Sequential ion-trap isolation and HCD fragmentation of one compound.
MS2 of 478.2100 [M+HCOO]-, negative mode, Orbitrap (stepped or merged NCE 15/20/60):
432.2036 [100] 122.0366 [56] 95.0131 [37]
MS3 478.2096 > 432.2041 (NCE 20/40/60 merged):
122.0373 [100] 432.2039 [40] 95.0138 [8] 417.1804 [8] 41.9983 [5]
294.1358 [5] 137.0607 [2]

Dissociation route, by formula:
C25H28N5O5- -(CH2O2)-> C24H26N5O3-
{"formula": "C24H27N5O3", "smiles": "c1c(OC)cc(C(=O)Nc2ccc(-c3ccc(N4CCN(C)CC4)nn3)cc2)cc1OC"}
